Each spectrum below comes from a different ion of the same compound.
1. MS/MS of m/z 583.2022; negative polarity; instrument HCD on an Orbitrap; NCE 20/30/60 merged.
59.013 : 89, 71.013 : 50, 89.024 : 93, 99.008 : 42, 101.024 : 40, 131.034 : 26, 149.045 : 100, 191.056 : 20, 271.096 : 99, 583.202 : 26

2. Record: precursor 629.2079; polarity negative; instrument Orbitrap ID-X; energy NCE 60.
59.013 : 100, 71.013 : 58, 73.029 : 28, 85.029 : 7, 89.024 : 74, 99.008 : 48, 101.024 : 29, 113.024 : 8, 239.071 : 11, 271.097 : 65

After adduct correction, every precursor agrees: 584.2095 from 583.2022 as [M-H]-; 584.2097 from 629.2079 as [M+HCOO]-.
Elemental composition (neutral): C27H36O14. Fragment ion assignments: from the [M+HCOO]- precursor, 271.097 C16H15O4-; 99.008 C4H3O3-; 89.024 C3H5O3-; 71.013 C3H3O2-; 59.013 C2H3O2-. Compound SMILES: COc1c2c(cc3oc(C)cc(=O)c13)OC(C(C)(C)OC1OC(COC3OCC(O)(CO)C3O)C(O)C(O)C1O)C2.
